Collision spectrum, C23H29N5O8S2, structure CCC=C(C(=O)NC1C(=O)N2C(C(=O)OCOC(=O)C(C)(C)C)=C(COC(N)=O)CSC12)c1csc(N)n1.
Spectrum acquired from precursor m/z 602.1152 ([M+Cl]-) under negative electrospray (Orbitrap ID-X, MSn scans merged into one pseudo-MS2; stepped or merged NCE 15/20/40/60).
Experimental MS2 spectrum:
ion 41.9983: 4; ion 57.9753: 16; ion 101.0602: 13; ion 105.0456: 5; ion 149.0714: 8; ion 163.0204: 5; ion 174.0666: 8; ion 180.0228: 5; ion 208.0539: 5; ion 236.0491: 100; ion 434.0590: 5; ion 523.1309: 14
